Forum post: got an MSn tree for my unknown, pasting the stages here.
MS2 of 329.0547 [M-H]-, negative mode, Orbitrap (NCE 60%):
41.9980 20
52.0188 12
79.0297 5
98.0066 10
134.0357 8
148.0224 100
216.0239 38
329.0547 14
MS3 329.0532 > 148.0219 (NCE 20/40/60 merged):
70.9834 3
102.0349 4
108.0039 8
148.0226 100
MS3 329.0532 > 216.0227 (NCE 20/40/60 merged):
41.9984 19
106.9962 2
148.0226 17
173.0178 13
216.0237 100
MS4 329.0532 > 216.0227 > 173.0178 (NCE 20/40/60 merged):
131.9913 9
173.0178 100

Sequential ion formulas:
C15H13N4OS2- -(C7H7N3OS)-> C8H6NS-
Formula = C15H14N4OS2
Smiles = Cc1nc2ccc(C(=O)Nc3c4c(nn3C)CSC4)cc2s1
